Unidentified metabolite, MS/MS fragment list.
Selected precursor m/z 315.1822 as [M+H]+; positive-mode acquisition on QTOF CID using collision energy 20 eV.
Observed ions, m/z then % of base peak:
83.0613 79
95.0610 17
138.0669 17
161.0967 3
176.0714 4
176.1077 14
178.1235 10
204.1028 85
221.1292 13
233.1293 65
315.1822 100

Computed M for [M+H]+: 315.1822 - 1.0073 = 314.1749
Mass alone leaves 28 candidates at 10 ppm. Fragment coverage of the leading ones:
C10H22N10S -0.1 ppm, 100%
C17H22N4O2 +2.1 ppm, 100%
C12H23ClN8 +4.8 ppm, 100%
Tie-break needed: C17H22N4O2 = C10H22N10S on fragment coverage. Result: C17H22N4O2 (+2.1 ppm, RDBE 9).
Sub-formulas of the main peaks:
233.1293 C13H17N2O2+, loss of C4H6N2
204.1028 C12H14NO2+, loss of C5H9N3
138.0669 C6H8N3O+, loss of C11H15NO
95.0610 C5H7N2+, loss of C12H16N2O2
83.0613 C4H7N2+, loss of C13H16N2O2
What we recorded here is 4-(4-hydroxyphenyl)-N-[(3-methyl-1H-pyrazol-4-yl)methyl]piperidine-1-carboxamide, with formula C17H22N4O2 and SMILES Cc1n[nH]cc1CNC(=O)N1CCC(c2ccc(O)cc2)CC1.
